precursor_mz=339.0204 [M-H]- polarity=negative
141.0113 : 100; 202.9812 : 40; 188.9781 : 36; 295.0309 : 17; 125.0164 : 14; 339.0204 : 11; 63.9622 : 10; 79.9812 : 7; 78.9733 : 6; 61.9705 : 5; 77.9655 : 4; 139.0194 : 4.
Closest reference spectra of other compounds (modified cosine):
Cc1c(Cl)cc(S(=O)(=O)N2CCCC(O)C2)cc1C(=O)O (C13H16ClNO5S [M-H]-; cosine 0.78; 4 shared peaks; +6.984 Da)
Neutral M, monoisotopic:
340.0285
Neutral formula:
C14H13ClN2O4S
Peak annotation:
295.0309 C13H12ClN2O2S-, 79.9812 H2NO2S-, 78.9733 HNO2S-, 77.9655 NO2S-, 63.9622 O2S-, 61.9705 NOS-
Connectivity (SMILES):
Cc1cc(S(=O)(=O)NCc2cc(Cl)ccn2)ccc1C(=O)O
Give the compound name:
4-{[(4-chloropyridin-2-yl)methyl]sulfamoyl}-2-methylbenzoic acid
Instrument:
Orbitrap ID-X, MSn scans merged into one pseudo-MS2
CE:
merged NCE 20/30/40/60
